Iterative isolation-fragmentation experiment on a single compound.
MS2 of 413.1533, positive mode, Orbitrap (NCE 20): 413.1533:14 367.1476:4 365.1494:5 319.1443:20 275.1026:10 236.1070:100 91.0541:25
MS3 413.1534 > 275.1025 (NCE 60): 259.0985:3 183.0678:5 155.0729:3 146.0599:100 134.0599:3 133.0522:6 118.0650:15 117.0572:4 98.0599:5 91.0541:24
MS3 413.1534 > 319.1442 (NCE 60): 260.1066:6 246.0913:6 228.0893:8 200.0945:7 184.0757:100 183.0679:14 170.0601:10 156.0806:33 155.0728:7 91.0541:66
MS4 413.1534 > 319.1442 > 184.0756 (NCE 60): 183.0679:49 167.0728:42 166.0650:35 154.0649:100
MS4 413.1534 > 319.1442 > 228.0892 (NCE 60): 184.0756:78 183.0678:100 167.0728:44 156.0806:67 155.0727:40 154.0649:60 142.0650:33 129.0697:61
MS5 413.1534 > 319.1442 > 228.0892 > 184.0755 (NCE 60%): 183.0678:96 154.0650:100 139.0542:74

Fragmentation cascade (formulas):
C22H25N2O4S+ -(C8H10S)-> C14H15N2O4+
C22H25N2O4S+ -(C2H6O2S)-> C20H19N2O2+ -(C7H7)-> C13H12N2O2+ -(CH2NO)-> C12H10NO+
ADDUCT: [M+H]+
FORMULA: C22H24N2O4S
SMILES: CSCCC(NC(=O)Cn1ccc2cc(OCc3ccccc3)ccc21)C(=O)O
